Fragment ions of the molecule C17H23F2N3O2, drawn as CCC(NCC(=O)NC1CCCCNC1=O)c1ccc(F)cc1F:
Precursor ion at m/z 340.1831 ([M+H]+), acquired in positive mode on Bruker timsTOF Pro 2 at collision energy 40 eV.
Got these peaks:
+++ (>30%)	127.036 129.103
++ (5-30%)	84.082 155.067
+ (<5%)	139.088
CCS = 183.3
